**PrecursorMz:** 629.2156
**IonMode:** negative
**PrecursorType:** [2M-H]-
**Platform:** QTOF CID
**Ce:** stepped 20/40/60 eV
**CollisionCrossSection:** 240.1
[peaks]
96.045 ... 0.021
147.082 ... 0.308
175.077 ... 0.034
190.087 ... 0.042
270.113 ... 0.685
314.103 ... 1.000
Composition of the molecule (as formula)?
C17H17NO5
In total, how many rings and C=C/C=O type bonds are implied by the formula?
10
Inferred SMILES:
Cc1cc2c(cc1C)OC(C(=O)NCc1ccc(C(=O)O)o1)C2
